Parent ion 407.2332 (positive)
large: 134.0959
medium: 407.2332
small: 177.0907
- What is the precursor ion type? [M+H]+
- Possible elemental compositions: C17H32ClFN6O2 (0.0 ppm), C25H30N2O3 (+0.7 ppm), C17H31F5N2O3 (+1.1 ppm), C15H31FN8O2S (-3.8 ppm); 33 CHNOPSFCl formulas within 5 ppm
- Write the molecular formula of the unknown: C25H30N2O3
- Annotate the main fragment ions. 177.0907 C11H13O2+, 134.0959 C9H12N+
- Structure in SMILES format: CC(C)COc1ccc(C(=O)N(Cc2ccc(N(C)C)cc2)Cc2ccco2)cc1
- MS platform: Orbitrap ID-X
- Collision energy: NCE 20%
